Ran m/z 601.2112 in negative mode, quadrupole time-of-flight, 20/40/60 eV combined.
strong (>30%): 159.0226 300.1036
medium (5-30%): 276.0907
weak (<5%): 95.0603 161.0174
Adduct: [2M-H]-
Formula: C12H19N3O4S
Rdbe: 5
Smiles: Cc1cnn(C)c1S(=O)(=O)N1CCCC(C)C1C(=O)O
Name: 1-[(1,4-dimethyl-1H-pyrazol-5-yl)sulfonyl]-3-methylpiperidine-2-carboxylic acid
